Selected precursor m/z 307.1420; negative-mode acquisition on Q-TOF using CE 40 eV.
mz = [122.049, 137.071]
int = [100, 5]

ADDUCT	[M-H]-
CANDIDATE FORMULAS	C14H20N4O4 (+2.7 ppm), C12H25N2O5P (-2.7 ppm), C9H18F2N8O2 (-9.1 ppm); 25 CHNOPSFCl formulas within 10 ppm
FORMULA	C14H20N4O4
FRAGMENTS	137.071 C7H9N2O-; 122.049 C6H6N2O-
GROUPS	amide, methoxy, urea, pyridine, morpholine
SMILES	O1CCN(C(=O)CNC(=O)Nc2cc(C)cnc2OC)CC1
